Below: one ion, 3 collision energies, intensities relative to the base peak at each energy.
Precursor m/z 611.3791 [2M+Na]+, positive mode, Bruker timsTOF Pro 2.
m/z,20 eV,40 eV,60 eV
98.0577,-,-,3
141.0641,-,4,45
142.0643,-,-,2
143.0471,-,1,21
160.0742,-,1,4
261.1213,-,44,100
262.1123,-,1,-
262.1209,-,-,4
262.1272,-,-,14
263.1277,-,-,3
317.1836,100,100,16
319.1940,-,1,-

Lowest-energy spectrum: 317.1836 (C16H26N2NaO3+) on top. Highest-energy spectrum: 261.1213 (C12H18N2NaO3+) on top.
1. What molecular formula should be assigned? C16H26N2O3
2. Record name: 1-{[2-(tert-butoxy)-4-methylphenyl]methyl}-3-(3-hydroxypropyl)urea
3. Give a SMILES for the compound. Cc1ccc(CNC(=O)NCCCO)c(OC(C)(C)C)c1
